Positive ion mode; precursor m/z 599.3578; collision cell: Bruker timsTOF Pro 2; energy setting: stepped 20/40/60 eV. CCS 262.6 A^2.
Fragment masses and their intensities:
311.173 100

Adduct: [2M+Na]+
Neutral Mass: 288.1838
Formula: C17H24N2O2
Fragments: 311.173 C17H24N2NaO2+
